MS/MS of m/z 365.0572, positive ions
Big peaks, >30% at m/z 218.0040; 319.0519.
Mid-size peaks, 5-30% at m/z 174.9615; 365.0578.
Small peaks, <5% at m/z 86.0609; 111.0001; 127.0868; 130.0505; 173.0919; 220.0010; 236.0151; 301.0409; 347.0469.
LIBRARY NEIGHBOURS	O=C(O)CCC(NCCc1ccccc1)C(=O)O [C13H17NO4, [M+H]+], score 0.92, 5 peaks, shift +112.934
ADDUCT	[M+H]+
NEUTRAL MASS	364.0496
CANDIDATE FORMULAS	C13H17ClN2O6S (+0.9 ppm), C11H8N8O7 (-4.6 ppm), C19H12N2O4S (-5.1 ppm), C16H9N6O3P (+7.0 ppm); 164 CHNOPSFCl formulas within 10 ppm
FORMULA	C13H17ClN2O6S
FRAGMENTS	347.0469 C13H16ClN2O5S+; 319.0519 C12H16ClN2O4S+; 218.0040 C8H9ClNO2S+; 174.9615 C6H4ClO2S+; 127.0868 C6H11N2O+
RDBE	6
SMILES	CN(CC(=O)NCC(C)(O)C(=O)O)S(=O)(=O)c1ccc(Cl)cc1
NAME	2-hydroxy-2-methyl-3-[2-(N-methyl-4-chlorobenzenesulfonamido)acetamido]propanoic acid
INSTRUMENT	Bruker timsTOF Pro 2
COLLISION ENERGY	20 eV
CCS	179.8
